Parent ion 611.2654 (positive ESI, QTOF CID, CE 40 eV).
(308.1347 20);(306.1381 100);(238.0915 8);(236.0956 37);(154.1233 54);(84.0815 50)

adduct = [2M+H]+
formula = C16H20ClN3O
precursor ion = C32H41Cl2N6O2+
fragments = 236.0956 C12H15ClN3+; 154.1233 C9H16NO+; 84.0815 C5H10N+
groups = amide; aniline nitrogen; nitrile; benzene ring; piperidine; aryl chloride
smiles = C1CC(Nc2cccc(Cl)c2C#N)CCN1C(=O)CCC
